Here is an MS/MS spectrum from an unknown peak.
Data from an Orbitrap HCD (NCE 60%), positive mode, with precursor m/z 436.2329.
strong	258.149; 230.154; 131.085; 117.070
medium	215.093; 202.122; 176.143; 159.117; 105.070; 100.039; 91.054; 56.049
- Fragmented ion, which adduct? [M+H]+
- Which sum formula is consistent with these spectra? C24H29N5O3
- Deduced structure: Cn1c(=O)n(C)c2nc(NC(=O)CCC(=O)N3CCC(C)(c4ccccc4)CC3)ccc21
- Annotated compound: N-{1,3-dimethyl-2-oxo-1H,2H,3H-imidazo[4,5-b]pyridin-5-yl}-4-(4-methyl-4-phenylpiperidin-1-yl)-4-oxobutanamide
